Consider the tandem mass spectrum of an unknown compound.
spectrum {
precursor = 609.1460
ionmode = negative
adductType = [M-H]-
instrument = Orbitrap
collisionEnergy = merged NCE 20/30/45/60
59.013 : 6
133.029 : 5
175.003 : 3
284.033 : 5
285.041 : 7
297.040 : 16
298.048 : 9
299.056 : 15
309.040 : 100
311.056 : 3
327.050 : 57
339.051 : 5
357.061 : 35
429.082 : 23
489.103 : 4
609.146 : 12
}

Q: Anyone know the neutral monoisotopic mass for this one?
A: 610.1534
Q: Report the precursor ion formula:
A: C27H29O16-
Q: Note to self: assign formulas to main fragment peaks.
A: 357.061 C18H13O8-; 327.050 C17H11O7-; 309.040 C17H9O6-
Q: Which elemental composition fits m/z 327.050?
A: C17H11O7-
Q: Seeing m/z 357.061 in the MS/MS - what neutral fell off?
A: C9H16O8
Q: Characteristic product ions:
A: 59.013 = acetate or sugar cross-ring ion
Q: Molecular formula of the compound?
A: C27H30O16
Q: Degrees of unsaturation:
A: 13
Q: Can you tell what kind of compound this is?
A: Flavonoids
Q: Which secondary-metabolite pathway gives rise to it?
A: Shikimates and Phenylpropanoids; Flavonoids; Flavones
Q: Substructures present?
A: phenol, alcohol, glycoside, benzene ring
Q: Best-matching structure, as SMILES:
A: O=c1cc(-c2ccc(O)c(O)c2)oc2c(C3OC(CO)C(O)C(O)C3OC3OC(CO)C(O)C(O)C3O)c(O)cc(O)c12
Q: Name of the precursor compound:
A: 2''-O-beta-L-galactopyranosylorientin
Q: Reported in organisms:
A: Trollius ledebouri, Cannabis sativa
